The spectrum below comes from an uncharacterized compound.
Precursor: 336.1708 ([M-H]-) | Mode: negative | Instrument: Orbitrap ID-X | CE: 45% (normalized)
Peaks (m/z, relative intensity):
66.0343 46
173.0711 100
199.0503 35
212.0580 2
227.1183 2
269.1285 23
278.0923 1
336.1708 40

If [M-H]- is correct, the neutral compound is 336.1708 + 1.0073 = 337.1781 Da.
Elemental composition C20H23N3O2 (-2.8 ppm, RDBE 11), picked from 15 formulas within 5 ppm.
With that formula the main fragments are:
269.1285 C16H17N2O2-, loss of C4H5N
199.0503 C11H7N2O2-, loss of C9H15N
173.0711 C10H9N2O-, loss of C10H13NO
66.0343 C4H4N-, loss of C16H18N2O2
Suggested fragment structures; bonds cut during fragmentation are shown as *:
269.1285 *C(CC(C)C)C(=O)Nc1ccc2c(C)cc(=O)[nH]c2c1
199.0503 *C(=O)Nc1ccc2c(C)cc(=O)[nH]c2c1
173.0711 *Nc1ccc2c(C)cc(=O)[nH]c2c1
66.0343 *n1cccc1
The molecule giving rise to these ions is Cc1cc(=O)[nH]c2cc(NC(=O)C(CC(C)C)n3cccc3)ccc12 (C20H23N3O2).
